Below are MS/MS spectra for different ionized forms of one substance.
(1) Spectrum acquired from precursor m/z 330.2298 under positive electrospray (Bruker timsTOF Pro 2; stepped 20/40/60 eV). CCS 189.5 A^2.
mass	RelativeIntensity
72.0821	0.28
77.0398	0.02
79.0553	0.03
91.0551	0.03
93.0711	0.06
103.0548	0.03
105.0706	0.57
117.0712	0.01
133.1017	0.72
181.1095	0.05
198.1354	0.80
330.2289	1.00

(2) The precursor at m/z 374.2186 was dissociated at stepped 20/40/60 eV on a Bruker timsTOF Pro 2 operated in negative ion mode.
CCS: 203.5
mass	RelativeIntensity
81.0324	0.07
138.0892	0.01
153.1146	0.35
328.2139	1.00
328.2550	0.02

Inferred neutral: 329.2225 from 330.2298 as [M+H]+; 329.2204 from 374.2186 as [M+HCOO]-
{"formula": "C18H27N5O", "fragments": "from the [M+H]+ precursor, 198.1354 C8H16N5O+, 181.1095 C8H13N4O+, 133.1017 C10H13+, 93.0711 C7H9+, 72.0821 C4H10N+", "smiles": "Cc1cccc(C(C)(C)NC(=O)Nc2cnn(CCN(C)C)c2)c1", "name": "3-{1-[2-(dimethylamino)ethyl]-1H-pyrazol-4-yl}-1-[2-(3-methylphenyl)propan-2-yl]urea"}
